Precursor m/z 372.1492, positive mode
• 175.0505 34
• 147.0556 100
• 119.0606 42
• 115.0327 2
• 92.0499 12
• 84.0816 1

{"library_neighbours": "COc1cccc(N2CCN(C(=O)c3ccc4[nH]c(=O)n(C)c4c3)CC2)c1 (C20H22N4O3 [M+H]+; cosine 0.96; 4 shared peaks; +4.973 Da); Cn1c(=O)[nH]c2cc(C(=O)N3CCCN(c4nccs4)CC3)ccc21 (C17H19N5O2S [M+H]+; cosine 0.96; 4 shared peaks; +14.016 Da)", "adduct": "[M+H]+", "formula": "C18H21N5O2S", "fragments": "175.0505 C9H7N2O2+; 147.0556 C8H7N2O+; 119.0606 C7H7N2+; 92.0499 C6H6N+", "groups": "amide; benzene ring; piperidine; imidazole; thiazole", "smiles": "Cc1csc(NC2CCN(C(=O)c3ccc4[nH]c(=O)n(C)c4c3)CC2)n1", "instrument": "Bruker timsTOF Pro 2", "collision_energy": "60 eV", "ccs": "192.2"}
